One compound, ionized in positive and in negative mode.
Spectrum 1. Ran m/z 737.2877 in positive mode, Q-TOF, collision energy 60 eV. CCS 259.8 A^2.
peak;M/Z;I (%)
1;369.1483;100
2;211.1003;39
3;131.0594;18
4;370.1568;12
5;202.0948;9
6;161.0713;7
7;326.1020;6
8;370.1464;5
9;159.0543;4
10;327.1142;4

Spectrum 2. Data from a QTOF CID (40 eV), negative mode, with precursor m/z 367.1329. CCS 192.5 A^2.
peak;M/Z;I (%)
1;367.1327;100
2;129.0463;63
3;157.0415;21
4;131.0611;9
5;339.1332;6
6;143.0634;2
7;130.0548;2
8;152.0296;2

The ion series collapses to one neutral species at 368.1402 from 737.2877 as [2M+H]+, 368.1402 from 367.1329 as [M-H]-.
formula	C20H21ClN4O
fragments	from the [2M+H]+ precursor, 369.1483 C20H22ClN4O+; 211.1003 C11H16ClN2+; 161.0713 C9H9N2O+; 159.0543 C9H7N2O+; 131.0594 C8H7N2+
smiles	O=C(Cc1c[nH]c2ncccc12)N1CCCN(c2ccccc2Cl)CC1
